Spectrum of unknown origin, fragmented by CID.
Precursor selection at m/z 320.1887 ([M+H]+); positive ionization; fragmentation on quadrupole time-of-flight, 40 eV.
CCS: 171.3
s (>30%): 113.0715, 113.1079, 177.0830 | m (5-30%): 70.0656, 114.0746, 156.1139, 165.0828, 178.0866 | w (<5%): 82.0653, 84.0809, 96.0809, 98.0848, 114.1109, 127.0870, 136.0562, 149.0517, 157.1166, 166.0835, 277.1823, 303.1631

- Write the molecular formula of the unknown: C16H22FN5O
- SMILES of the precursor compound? CCn1c(CN2CCCN(C(N)=O)CC2)nc2cc(F)ccc21
